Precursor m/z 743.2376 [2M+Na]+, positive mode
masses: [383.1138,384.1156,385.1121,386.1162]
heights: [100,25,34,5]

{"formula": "C19H21ClN2O3", "precursor_ion": "C38H42Cl2N4NaO6+", "instrument": "Bruker timsTOF Pro 2", "collision_energy": "40 eV", "ccs": "264.7"}
